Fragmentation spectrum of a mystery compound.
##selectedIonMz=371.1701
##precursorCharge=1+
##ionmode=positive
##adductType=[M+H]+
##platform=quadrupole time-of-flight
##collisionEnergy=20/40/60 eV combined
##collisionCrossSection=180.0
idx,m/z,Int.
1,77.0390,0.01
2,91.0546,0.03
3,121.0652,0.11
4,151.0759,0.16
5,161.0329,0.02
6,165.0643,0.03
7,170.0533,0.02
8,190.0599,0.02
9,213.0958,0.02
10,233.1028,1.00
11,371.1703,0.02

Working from [M+H]+: M = 371.1701 - 1.0073 = 370.1628 Da.
Elemental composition C17H21F3N4O2 (+3.1 ppm, RDBE 8), picked from 78 formulas within 10 ppm.
Identify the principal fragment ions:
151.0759 C9H11O2+, loss of C8H11F3N4
121.0652 C8H9O+, loss of C9H13F3N4O; methoxybenzyl
91.0546 C7H7+, loss of C10H15F3N4O2; benzyl/tropylium
Give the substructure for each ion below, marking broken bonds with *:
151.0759 *Cc1ccc(OC)cc1OC
Formula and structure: C17H21F3N4O2; COc1ccc(CN(C)c2nc(N(C)C)cc(C(F)(F)F)n2)c(OC)c1
